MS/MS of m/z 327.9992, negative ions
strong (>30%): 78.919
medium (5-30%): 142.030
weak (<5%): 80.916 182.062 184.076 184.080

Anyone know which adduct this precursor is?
[M-H]-
Determine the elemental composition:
C13H13BrFNO3
Notable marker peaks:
78.919 = bromide
Suggested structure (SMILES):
O=C(O)C1CCCCN1C(=O)c1ccc(Br)c(F)c1
Which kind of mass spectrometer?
Bruker timsTOF Pro 2
Collision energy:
60 eV
CCS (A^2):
166.1
